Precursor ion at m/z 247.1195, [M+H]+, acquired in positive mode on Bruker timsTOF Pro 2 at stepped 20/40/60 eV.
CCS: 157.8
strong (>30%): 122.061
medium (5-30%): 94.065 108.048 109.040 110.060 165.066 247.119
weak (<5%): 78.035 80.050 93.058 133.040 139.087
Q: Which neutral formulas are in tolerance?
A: C12H14N4O2 (+2.2 ppm), C12H22OS2 (+4.1 ppm), C7H15ClN8 (+5.7 ppm), C6H16F2N4O4 (-7.1 ppm); 11 CHNOPSFCl formulas within 10 ppm
Q: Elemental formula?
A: C12H14N4O2
Q: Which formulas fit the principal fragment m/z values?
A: 165.066 C8H9N2O2+, 122.061 C7H8NO+, 110.060 C6H8NO+, 109.040 C5H5N2O+, 94.065 C6H8N+
Q: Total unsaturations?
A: 8
Q: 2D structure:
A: COc1ccc(CNC(=O)c2cc(C)n[nH]2)cn1
Q: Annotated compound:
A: N-[(6-methoxypyridin-3-yl)methyl]-3-methyl-1H-pyrazole-5-carboxamide
